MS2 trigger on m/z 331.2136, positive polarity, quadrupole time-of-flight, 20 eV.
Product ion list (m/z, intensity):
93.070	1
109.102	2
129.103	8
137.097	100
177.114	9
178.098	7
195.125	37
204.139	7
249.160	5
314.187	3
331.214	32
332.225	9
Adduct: [M+H]+
Formula: C18H26N4O2
Smiles: CC1CCC(=CC(=O)NC2CCC(=O)NC2c2ccnn2C)CC1
Name: N-[(2R,3R)-2-(1-methyl-1H-pyrazol-5-yl)-6-oxopiperidin-3-yl]-2-(4-methylcyclohexylidene)acetamide
